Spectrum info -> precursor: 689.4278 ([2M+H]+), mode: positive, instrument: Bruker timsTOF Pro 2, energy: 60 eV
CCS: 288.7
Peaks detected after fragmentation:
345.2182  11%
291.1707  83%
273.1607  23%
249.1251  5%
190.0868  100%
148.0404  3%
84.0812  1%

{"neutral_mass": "344.2100", "formula": "C20H28N2O3", "groups": "amide, benzene ring, piperidine", "smiles": "CC(C)NC(=O)c1ccc(C(=O)N2CCC(OCC3CC3)CC2)cc1"}
